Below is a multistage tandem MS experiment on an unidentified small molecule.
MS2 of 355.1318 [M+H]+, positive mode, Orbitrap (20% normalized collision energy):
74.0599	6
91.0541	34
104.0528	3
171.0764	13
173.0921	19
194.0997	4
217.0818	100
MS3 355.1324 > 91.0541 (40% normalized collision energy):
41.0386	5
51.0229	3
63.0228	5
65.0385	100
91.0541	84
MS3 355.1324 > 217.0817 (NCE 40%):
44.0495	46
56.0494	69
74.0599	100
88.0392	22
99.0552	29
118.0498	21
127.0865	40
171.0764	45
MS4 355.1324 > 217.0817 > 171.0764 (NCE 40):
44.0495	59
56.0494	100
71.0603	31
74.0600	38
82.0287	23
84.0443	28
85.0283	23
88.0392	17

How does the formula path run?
C16H23N2O5S+ -(C9H16N2O5S)-> C7H7+
C16H23N2O5S+ -(C8H10S)-> C8H13N2O5+ -(CH2O2)-> C7H11N2O3+
formula: C16H22N2O5S
smiles: CSCCC(NC(=O)OCc1ccccc1)C(=O)NC(C)C(=O)O
